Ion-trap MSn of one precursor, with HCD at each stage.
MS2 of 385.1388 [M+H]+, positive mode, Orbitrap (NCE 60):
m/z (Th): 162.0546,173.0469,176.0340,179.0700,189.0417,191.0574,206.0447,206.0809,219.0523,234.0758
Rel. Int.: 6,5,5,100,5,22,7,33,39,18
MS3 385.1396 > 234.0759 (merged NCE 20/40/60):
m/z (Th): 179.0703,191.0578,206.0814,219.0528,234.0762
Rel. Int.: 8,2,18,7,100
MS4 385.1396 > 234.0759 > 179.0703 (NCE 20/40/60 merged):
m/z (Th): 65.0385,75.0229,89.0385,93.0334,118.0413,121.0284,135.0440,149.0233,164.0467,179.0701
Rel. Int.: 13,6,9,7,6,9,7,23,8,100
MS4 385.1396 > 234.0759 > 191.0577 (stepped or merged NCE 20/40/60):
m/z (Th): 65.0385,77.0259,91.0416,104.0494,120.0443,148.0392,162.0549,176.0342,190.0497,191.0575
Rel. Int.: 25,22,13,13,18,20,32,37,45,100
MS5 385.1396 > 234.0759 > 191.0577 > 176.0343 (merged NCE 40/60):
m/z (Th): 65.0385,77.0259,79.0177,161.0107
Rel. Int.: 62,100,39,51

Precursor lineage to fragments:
C20H21N2O6+ -(C8H9NO2)-> C12H12NO4+ -(C2HNO)-> C10H11O3+
C20H21N2O6+ -(C8H9NO2)-> C12H12NO4+ -(C2H3O)-> C10H9NO3+ -(CH3)-> C9H6NO3+
Q: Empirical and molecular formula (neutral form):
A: C20H20N2O6
Q: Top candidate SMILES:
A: COc1cc2cc(C(=O)NC(C(=O)O)c3ccccc3)[nH]c2c(OC)c1OC
